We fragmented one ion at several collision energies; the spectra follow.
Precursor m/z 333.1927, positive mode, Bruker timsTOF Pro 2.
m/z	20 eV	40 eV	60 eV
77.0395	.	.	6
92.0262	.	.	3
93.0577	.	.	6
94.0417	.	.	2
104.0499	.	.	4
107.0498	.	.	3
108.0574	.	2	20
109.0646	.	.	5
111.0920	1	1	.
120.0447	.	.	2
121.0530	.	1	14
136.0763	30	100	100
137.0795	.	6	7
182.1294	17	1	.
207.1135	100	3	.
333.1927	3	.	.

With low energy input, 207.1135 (C11H15N2O2+) is the prominent product ion; with high energy input, 136.0763 (C8H10NO+) is.
Which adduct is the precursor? [M+H]+
Major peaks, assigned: 207.1135 C11H15N2O2+, 182.1294 C9H16N3O+, 136.0763 C8H10NO+, 108.0574 C5H6N3+
Anyone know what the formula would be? C17H24N4O3
SMILES: COc1cccc(NC(=O)CN(C)Cc2nc(CC(C)C)no2)c1
